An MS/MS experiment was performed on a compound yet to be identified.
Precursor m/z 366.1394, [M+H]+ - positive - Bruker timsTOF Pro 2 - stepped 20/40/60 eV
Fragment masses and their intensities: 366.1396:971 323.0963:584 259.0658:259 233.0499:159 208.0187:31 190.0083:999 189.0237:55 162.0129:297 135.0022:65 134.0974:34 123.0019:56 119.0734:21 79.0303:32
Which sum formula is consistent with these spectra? C19H19N5OS
Can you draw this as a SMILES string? Cc1ccccc1N1CCN(C(=O)c2csc(-c3cnccn3)n2)CC1
Can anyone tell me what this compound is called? 2-{4-[4-(2-methylphenyl)piperazine-1-carbonyl]-1,3-thiazol-2-yl}pyrazine
